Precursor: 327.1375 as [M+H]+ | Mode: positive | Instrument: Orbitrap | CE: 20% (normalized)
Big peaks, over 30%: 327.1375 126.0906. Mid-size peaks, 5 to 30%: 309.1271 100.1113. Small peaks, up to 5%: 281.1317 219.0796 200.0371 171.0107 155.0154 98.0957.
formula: C15H22N2O4S
fragments: 309.1271 C15H21N2O3S+; 200.0371 C8H10NO3S+; 155.0154 C7H7O2S+; 126.0906 C7H12NO+; 100.1113 C6H14N+
smiles: COc1cccc(S(=O)(=O)NCC(=O)N2CCCCCC2)c1
